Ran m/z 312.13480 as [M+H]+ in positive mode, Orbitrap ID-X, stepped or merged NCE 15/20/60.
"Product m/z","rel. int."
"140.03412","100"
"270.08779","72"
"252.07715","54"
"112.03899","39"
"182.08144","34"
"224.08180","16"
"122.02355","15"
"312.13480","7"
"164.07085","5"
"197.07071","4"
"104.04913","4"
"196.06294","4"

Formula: C17H17N3O3
Smiles: CC(C)Oc1ncccc1C(=O)Nc1ccc2c(c1)CC(=O)N2
